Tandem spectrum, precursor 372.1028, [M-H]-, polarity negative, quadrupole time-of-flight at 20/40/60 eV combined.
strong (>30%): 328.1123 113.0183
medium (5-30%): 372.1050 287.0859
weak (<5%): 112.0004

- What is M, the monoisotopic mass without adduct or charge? 373.1096
- Identify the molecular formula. C18H19N3O4S
- Deduce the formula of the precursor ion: C18H18N3O4S-
- Assigned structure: Cc1cccc(N2CC(C(=O)NCc3nc(C(=O)O)cs3)CC2=O)c1C
- What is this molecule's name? 2-({[1-(2,3-dimethylphenyl)-5-oxopyrrolidin-3-yl]formamido}methyl)-1,3-thiazole-4-carboxylic acid
